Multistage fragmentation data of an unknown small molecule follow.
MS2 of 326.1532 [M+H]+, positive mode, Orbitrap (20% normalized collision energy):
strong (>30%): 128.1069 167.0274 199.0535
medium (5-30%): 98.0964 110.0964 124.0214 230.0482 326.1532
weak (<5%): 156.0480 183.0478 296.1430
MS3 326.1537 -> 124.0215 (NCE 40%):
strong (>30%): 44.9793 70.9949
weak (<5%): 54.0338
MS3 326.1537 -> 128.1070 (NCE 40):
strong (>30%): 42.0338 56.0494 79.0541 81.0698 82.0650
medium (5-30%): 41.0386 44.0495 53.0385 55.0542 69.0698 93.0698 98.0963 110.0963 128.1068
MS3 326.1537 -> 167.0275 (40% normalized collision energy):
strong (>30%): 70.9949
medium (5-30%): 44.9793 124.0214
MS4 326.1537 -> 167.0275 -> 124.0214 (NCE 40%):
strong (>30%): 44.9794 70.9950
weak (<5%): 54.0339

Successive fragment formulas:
C15H24N3O3S+ -(C9H18N2O3)-> C6H6NS+
C15H24N3O3S+ -(C8H10N2O2S)-> C7H14NO+
C15H24N3O3S+ -(C8H17NO2)-> C7H7N2OS+ -(CHNO)-> C6H6NS+
Determine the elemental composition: C15H23N3O3S
Q: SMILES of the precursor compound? COC(C)c1nc(CNC(=O)N2CCC3(CCO3)CC2)cs1
